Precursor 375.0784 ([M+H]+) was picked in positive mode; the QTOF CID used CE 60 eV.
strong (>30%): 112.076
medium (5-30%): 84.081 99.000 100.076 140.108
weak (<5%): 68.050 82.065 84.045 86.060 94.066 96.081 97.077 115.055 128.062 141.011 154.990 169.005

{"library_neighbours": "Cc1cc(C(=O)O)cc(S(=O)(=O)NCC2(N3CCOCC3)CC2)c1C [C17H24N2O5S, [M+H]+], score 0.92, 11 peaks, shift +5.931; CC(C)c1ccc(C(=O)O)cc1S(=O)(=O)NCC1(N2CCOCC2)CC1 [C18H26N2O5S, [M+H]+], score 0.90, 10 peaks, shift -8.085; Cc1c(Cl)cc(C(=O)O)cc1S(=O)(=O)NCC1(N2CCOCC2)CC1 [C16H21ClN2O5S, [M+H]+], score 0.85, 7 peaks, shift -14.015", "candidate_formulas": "C15H25Cl2FOS2 (+0.9 ppm), C15H19ClN2O5S (+2.1 ppm), C13H21ClF2N2O2S2 (+2.7 ppm); 176 CHNOPSFCl formulas within 10 ppm", "formula": "C15H19ClN2O5S", "diagnostic_ions": "100.076 = methylene-morpholinium", "smiles": "O=C(O)c1ccc(S(=O)(=O)NCC2(N3CCOCC3)CC2)cc1Cl"}
